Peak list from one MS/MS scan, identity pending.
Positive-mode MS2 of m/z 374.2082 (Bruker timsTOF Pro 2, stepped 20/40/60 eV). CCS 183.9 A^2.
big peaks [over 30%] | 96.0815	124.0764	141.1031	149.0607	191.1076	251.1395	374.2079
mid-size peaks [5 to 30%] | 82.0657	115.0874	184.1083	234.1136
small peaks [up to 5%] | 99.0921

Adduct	[M+H]+
Formula	C20H27N3O4
Smiles	CC(C)(CNC(=O)NC1CC(=O)N(C2CC2)C1)c1ccc2c(c1)OCCO2
Name	3-(1-cyclopropyl-5-oxopyrrolidin-3-yl)-1-[2-(2,3-dihydro-1,4-benzodioxin-6-yl)-2-methylpropyl]urea
